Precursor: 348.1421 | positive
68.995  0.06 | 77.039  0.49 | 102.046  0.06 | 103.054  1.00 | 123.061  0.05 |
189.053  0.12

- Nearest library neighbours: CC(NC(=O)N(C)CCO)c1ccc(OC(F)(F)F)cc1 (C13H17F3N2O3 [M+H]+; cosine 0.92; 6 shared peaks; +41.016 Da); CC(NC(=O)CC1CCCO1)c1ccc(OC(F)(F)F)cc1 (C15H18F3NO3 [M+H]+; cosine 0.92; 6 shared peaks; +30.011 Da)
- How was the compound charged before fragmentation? [M+H]+
- Possible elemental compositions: C12H26ClNO8 (+0.4 ppm), C16H20F3NO4 (+1.1 ppm), C14H17N7O4 (+1.8 ppm), C11H24ClF2N5OS (-2.9 ppm), C13H22ClN5O4 (-3.5 ppm); 65 CHNOPSFCl formulas within 10 ppm
- Which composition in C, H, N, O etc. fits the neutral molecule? C16H20F3NO4
- Determine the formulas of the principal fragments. 189.053 C9H8F3O+, 103.054 C8H7+, 102.046 C8H6+, 77.039 C6H5+, 68.995 CF3+
- Which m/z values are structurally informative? 77.039 = phenyl
- SMILES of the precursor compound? c1(C(C)NC(=O)COCC2CCOC2)ccc(OC(F)(F)F)cc1
- MS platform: Bruker timsTOF Pro 2
- Which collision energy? 60 eV
- Collision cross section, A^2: 181.1
